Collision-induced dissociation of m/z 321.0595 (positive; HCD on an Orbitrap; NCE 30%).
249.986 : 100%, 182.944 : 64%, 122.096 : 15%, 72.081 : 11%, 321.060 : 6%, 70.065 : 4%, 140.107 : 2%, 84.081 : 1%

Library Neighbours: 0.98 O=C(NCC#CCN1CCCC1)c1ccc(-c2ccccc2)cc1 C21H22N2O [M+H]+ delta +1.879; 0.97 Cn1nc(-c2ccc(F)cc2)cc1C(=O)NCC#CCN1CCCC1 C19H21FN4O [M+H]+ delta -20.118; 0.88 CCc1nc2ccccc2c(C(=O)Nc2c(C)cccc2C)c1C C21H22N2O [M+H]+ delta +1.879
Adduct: [M+H]+
Formula: C15H17BrN2O
Precursor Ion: C15H18BrN2O+
Diagnostic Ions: 70.065 = pyrrolinium (proline/pyrrolidine immonium)
Smiles: O=C(NCC#CCN1CCCC1)c1ccc(Br)cc1
